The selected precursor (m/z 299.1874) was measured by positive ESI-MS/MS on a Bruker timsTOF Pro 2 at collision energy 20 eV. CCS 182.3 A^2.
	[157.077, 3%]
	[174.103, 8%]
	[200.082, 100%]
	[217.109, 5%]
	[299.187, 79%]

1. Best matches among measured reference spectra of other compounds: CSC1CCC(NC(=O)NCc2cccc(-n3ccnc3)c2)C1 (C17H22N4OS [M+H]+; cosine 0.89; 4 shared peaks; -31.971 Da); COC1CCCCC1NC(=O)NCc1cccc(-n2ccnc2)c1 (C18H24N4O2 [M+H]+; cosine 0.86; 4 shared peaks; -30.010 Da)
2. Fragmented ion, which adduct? [M+H]+
3. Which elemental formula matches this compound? C17H22N4O
4. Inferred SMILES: CCC1(NC(=O)Nc2cn(-c3ccccc3)nc2C)CCC1
